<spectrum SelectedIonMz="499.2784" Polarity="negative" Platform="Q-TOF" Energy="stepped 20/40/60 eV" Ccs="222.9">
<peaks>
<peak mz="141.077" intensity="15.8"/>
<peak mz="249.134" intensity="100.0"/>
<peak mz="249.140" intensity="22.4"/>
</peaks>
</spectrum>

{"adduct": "[2M-H]-", "formula": "C12H18N4O2", "fragments": "249.134 C12H17N4O2-; 141.077 C5H9N4O-", "smiles": "O=C(NCCCc1nc(=O)[nH][nH]1)C1CC2CC2C1", "name": "(1R,3r,5S)-N-[3-(5-oxo-2,5-dihydro-1H-1,2,4-triazol-3-yl)propyl]bicyclo[3.1.0]hexane-3-carboxamide"}
